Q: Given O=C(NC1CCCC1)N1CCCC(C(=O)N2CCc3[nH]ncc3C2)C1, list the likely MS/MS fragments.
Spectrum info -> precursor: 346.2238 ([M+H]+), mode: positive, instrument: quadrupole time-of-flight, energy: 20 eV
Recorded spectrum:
107.061:3[C6H7N2+] 155.082:3[C7H11N2O2+] 223.145:36[C12H19N2O2+] 235.156:39[C12H19N4O+] 261.135:62[C13H17N4O2+] 346.225:100[C18H28N5O2+]
CCS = 190.3
